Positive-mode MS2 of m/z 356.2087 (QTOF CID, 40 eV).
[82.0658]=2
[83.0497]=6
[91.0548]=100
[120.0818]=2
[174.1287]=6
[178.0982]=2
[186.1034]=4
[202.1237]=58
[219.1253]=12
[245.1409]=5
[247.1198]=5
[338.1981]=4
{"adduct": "[M+H]+", "formula": "C19H25N5O2", "diagnostic_ions": "91.0548 = benzyl/tropylium", "groups": "amide; tertiary amine; benzene ring; pyrrolidine; pyrazole", "smiles": "CNC(=O)Cn1cc(NC(=O)C2CN(Cc3ccccc3)CC2C)cn1", "name": "(3S,4S)-1-benzyl-4-methyl-N-{1-[(methylcarbamoyl)methyl]-1H-pyrazol-4-yl}pyrrolidine-3-carboxamide"}
